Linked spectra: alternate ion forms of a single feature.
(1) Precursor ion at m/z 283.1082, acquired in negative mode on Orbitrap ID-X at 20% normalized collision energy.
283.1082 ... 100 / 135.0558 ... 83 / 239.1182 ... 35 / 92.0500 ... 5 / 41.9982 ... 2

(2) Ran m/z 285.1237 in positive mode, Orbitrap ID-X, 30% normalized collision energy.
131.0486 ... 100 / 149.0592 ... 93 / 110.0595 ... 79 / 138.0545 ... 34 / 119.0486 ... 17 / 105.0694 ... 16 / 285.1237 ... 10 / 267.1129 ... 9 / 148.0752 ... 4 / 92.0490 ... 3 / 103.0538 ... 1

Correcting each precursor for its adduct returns 284.1155 from 283.1082 as [M-H]-; 284.1164 from 285.1237 as [M+H]+.
FORMULA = C16H16N2O3
FRAGMENTS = from the [M-H]- precursor, 239.1182 C15H15N2O-; 135.0558 C7H7N2O-; 92.0500 C6H6N-
SMILES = Cc1cccc(C(=O)NCCc2ccc(C(=O)O)cc2)n1
